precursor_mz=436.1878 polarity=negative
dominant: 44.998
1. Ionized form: [M+HCOO]-
2. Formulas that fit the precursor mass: C23H25N3O3 (0.0 ppm), C20H29ClF3NO (+1.6 ppm), C11H28F2N7O4P (-3.2 ppm); 38 CHNOPSFCl formulas within 5 ppm
3. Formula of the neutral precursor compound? C23H25N3O3
4. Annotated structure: COc1ccc2cc(C(=O)N3CCC(O)(Cc4ccncc4)CC3)c(C)nc2c1
5. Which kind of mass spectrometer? Orbitrap ID-X
6. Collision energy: merged NCE 15/20/60
